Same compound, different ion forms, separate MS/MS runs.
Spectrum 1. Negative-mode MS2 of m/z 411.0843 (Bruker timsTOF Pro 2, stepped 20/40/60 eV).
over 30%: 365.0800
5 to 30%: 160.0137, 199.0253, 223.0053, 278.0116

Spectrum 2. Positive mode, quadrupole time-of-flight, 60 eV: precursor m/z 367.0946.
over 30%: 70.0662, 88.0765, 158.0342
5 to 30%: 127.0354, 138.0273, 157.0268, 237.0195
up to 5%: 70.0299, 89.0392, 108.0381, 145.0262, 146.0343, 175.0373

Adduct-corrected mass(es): 366.0861 from 411.0843 as [M+HCOO]-, 366.0873 from 367.0946 as [M+H]+.
{"formula": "C14H17F3N2O4S", "fragments": "from the [M+HCOO]- precursor, 365.0800 C14H16F3N2O4S-", "smiles": "c1(S(C)(=O)=O)cc(CNC(=O)N2CCOCC2)cc(C(F)(F)F)c1"}
